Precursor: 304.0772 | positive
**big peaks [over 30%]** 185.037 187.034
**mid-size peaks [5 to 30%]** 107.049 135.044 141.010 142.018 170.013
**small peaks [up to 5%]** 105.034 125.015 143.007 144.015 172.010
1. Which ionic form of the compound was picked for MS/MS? [M+H]+
2. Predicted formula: C13H18ClNO3S
3. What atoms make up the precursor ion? C13H19ClNO3S+
4. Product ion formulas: 185.037 C9H10ClO2+, 141.010 C7H6ClO+, 107.049 C7H7O+
5. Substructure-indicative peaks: 125.015 = chlorobenzyl, 107.049 = hydroxybenzyl
6. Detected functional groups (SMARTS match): methoxy; tertiary amine; benzene ring; aryl chloride
7. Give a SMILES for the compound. COc1ccc(CN2CCS(=O)CC2)c(Cl)c1OC
8. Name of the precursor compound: 4-[(2-chloro-3,4-dimethoxyphenyl)methyl]-1lambda4-thiomorpholin-1-one
9. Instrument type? Bruker timsTOF Pro 2
10. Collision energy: 40 eV
11. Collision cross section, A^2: 166.0
